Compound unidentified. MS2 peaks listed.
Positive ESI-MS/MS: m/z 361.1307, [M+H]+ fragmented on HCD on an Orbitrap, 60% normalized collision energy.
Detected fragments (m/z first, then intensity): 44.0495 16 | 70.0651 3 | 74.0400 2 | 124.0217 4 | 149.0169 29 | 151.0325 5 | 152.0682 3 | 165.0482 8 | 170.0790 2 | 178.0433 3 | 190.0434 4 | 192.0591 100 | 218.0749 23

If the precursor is [M+H]+, then M = 361.1307 - 1.0073 = 360.1234 Da.
Mass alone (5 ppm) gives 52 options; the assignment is C15H19F3N4OS, error +0.7 ppm, RDBE 7.
MS2 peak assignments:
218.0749 C11H12N3S+, loss of C4H8F3NO
192.0591 C9H10N3S+, loss of C6H10F3NO
190.0434 C9H8N3S+, loss of C6H12F3NO
178.0433 C8H8N3S+, loss of C7H12F3NO
152.0682 C6H9F3N+, loss of C9H11N3OS
151.0325 C7H7N2S+, loss of C8H13F3N2O
149.0169 C7H5N2S+, loss of C8H15F3N2O
70.0651 C4H8N+, loss of C11H12F3N3OS
44.0495 C2H6N+, loss of C13H14F3N3OS
Best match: c1(C)cc2c(N3CCN(CC(C)(O)C(F)(F)F)CC3)ncnc2s1 [C15H19F3N4OS]
